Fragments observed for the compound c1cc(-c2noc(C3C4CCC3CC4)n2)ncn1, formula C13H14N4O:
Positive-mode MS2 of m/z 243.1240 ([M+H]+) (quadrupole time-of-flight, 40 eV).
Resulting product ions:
67.055 5 C5H7+
77.039 2
79.029 5 C4H3N2+
79.054 3 C6H7+
81.071 3 C6H9+
91.055 3
93.071 11 C7H9+
95.086 100 C7H11+
106.041 2
122.036 33
123.081 3
243.125 23 C13H15N4O+
